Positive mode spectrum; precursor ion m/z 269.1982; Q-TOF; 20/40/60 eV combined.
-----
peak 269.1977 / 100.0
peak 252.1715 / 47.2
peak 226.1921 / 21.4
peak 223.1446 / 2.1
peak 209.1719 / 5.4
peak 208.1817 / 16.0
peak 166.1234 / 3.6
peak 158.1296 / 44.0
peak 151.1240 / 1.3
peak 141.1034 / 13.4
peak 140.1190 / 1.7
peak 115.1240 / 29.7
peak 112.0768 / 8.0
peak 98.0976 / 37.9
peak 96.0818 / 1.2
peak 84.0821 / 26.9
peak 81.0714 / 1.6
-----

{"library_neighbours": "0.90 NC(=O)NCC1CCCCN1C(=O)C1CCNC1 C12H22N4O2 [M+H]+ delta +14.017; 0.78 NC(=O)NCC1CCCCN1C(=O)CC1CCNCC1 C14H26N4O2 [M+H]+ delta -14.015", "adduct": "[M+H]+", "neutral_mass": "268.1899", "formula": "C13H24N4O2", "fragments": "252.1715 C13H22N3O2+; 226.1921 C12H24N3O+; 208.1817 C12H22N3+; 158.1296 C7H16N3O+; 141.1034 C7H13N2O+; 115.1240 C6H15N2+; 98.0976 C6H12N+; 84.0821 C5H10N+", "neutral_losses": "H3N (ammonia) to 252.1715; CHNO (isocyanic acid) to 226.1921", "diagnostic_ions": "84.0821 = tetrahydropyridinium (piperidine type)", "smiles": "NC(=O)NCC1CCCCN1C(=O)C1CCCNC1"}
